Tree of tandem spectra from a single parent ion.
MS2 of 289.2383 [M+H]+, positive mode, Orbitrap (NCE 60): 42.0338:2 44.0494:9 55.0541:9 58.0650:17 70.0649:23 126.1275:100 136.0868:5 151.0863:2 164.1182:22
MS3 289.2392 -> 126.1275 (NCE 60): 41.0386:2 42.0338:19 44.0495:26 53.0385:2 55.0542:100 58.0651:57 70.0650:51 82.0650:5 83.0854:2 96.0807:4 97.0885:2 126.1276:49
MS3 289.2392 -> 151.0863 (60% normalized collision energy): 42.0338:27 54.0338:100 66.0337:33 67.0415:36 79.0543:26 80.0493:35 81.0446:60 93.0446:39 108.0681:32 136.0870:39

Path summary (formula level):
C17H29N4+ -(C9H13N3)-> C8H16N+
Q: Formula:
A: C17H28N4
Q: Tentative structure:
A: C1CCc2c(nc(C)nc2NC(C)C2CCN(C)CC2)C1
